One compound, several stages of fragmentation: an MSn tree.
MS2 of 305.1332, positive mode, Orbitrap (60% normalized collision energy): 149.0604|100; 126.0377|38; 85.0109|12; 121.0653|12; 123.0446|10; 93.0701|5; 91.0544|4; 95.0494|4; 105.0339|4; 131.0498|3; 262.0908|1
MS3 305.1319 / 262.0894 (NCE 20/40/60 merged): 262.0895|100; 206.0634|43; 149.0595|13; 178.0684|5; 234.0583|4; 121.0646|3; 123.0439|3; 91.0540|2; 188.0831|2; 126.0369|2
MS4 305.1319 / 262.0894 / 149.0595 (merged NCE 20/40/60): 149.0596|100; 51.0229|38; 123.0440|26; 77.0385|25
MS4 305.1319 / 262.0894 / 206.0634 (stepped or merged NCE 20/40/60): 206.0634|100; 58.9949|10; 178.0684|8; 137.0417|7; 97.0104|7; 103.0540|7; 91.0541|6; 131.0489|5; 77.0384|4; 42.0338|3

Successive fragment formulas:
C16H21N2O2S+, minus C2H5N gives C14H16NO2S+, minus C5H7NS gives C9H9O2+
C16H21N2O2S+, minus C2H5N gives C14H16NO2S+, minus C3H4O gives C11H12NOS+
Precursor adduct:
[M+H]+
Formula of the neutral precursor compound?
C16H20N2O2S
Best-matching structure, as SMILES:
N(C)(Cc1ccc2c(c1)OCCO2)Cc1sc(C)nc1C
Molecule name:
[(2,3-dihydro-1,4-benzodioxin-6-yl)methyl][(2,4-dimethyl-1,3-thiazol-5-yl)methyl]methylamine
